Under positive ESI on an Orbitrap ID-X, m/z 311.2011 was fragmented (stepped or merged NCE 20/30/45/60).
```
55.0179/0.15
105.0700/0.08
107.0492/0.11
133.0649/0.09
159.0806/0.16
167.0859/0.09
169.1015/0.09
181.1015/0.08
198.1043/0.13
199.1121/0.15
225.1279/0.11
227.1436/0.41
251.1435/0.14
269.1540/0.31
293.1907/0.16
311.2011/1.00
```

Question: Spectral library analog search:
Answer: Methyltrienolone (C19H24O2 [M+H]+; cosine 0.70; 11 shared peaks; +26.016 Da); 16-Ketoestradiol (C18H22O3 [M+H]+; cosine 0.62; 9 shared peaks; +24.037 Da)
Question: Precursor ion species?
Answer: [M+H]+
Question: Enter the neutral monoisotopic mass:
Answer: 310.1933
Question: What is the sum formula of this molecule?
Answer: C21H26O2
Question: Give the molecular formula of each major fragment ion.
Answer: 293.1907 C21H25O+, 269.1540 C18H21O2+, 227.1436 C16H19O+, 159.0806 C11H11O+, 55.0179 C3H3O+
